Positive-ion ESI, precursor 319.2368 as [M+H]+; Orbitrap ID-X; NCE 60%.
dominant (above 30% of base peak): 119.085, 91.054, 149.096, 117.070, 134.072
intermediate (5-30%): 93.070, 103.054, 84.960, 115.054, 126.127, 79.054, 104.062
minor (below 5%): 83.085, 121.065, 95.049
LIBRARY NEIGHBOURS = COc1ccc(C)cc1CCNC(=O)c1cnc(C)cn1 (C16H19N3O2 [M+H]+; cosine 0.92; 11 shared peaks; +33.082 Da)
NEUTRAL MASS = 318.2307
FORMULA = C19H30N2O2
RDBE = 6
GROUPS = amide, methoxy, primary amine, benzene ring
SMILES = COc1ccc(C)cc1C(C)NC(=O)C(N)CC1CCCCC1
